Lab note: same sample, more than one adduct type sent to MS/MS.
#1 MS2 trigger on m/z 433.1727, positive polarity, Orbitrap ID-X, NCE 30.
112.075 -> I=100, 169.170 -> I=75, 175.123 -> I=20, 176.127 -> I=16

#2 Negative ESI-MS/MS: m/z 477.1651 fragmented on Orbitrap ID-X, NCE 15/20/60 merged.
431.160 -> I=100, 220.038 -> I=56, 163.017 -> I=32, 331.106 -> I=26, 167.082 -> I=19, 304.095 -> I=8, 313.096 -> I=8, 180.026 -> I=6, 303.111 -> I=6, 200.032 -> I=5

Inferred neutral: 432.1654 from 433.1727 as [M+H]+, 432.1669 from 477.1651 as [M+HCOO]-
- Which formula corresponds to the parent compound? C20H24F4N2O4
- Exercise: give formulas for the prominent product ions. from the [M+HCOO]- precursor, 431.160 C20H23F4N2O4-, 220.038 C12H5F3N-
- Output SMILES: CC(C)(C)OC(=O)N1CCC(C(=O)NCC(=O)c2ccc(F)c(C(F)(F)F)c2)CC1
